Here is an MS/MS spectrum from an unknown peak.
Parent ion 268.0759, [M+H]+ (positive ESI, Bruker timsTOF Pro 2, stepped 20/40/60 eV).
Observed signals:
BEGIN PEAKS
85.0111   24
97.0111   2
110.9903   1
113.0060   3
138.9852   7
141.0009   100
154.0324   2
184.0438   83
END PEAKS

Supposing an [M+H]+ ion, M works out to 268.0759 - 1.0073 = 267.0686 Da.
10 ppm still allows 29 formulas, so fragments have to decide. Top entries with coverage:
C8H14FN3O4S -1.1 ppm, 97%
C9H18NO4PS -3.0 ppm, 97%
C11H13N3O3S +3.2 ppm, 100%
C7H12F2N5O2P -3.9 ppm, 97%
C6H14ClN7OS +6.4 ppm, 100%
Equal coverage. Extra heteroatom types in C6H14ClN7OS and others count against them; C11H13N3O3S stands (+3.2 ppm, RDBE 7).
Can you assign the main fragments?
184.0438 C8H10NO2S+, loss of C3H4N2O
141.0009 C6H5O2S+, loss of C5H9N3O
138.9852 C6H3O2S+, loss of C5H11N3O
113.0060 C5H5OS+, loss of C6H9N3O2
85.0111 C4H5S+, loss of C7H9N3O3
Fragment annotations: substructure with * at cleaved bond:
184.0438 *CN(C)Cc1ccsc1C(=O)O
141.0009 *Cc1ccsc1C(=O)O
138.9852 *Cc1ccsc1C(=O)O
113.0060 *C(=O)c1sccc1*
Solution: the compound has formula C11H13N3O3S and SMILES Cc1noc(CN(C)Cc2ccsc2C(=O)O)n1.
